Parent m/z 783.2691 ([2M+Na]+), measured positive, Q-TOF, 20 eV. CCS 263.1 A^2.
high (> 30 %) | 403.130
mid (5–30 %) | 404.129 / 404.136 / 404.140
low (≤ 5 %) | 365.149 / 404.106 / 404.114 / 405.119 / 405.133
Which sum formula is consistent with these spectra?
C19H17FN6O2
